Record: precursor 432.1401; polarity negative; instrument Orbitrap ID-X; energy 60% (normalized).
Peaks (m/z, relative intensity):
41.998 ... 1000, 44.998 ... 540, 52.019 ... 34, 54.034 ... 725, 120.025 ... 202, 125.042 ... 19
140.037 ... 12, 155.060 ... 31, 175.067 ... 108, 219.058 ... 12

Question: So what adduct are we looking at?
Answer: [M+HCOO]-
Question: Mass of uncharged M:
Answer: 387.1417
Question: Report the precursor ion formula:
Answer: C21H23FN3O4S-
Question: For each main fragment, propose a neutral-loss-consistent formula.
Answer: 54.034 C3H4N-, 52.019 C3H2N-, 41.998 CNO-
Question: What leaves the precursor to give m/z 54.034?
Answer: C18H19FN2O4S
Question: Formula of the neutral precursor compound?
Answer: C20H22FN3O2S
Question: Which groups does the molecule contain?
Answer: amide, alcohol, benzene ring, thiophene, pyrazole, aryl fluoride
Question: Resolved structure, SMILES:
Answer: Cn1nc(-c2ccc(F)cc2)cc1C(=O)NCCC(CCO)c1cccs1
